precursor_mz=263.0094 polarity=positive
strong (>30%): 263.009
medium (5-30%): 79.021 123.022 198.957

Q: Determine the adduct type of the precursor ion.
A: [M+Na]+
Q: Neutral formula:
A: C9H8N2O4S
Q: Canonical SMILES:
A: C(=O)(O)c1nc(S(C)(=O)=O)n2ccccc12
Q: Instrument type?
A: Orbitrap ID-X
Q: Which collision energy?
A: NCE 20
